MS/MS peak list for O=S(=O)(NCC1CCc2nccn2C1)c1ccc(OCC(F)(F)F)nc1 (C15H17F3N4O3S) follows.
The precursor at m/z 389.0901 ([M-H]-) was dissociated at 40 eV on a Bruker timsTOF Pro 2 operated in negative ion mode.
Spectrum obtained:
m/z (Th), Abundance, label
77.966, 8, NO2S-
93.022, 6, 
109.018, 8, 
121.042, 29, 
121.078, 5, 
156.984, 52, 
176.033, 21, C7H5F3NO-
185.003, 90, C6H5N2O3S-
214.065, 5, C8H12N3O2S-
239.995, 22, C7H5F3NO3S-
255.007, 35, 
389.091, 100, C15H16F3N4O3S-
